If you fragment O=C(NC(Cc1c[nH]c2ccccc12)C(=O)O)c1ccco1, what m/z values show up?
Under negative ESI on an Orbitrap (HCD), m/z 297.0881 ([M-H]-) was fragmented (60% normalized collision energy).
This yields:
{"mz_values": [41.0027, 41.9979, 49.0077, 67.0182, 69.0339, 79.0181, 95.0130, 116.0496],
 "intensity_values": [9, 100, 12, 60, 21, 16, 8, 28],
 "ion": ["C2HO-", "CNO-", "C4H-", "C4H3O-", "C4H5O-", "C5H3O-", "C5H3O2-", "C8H6N-"]}
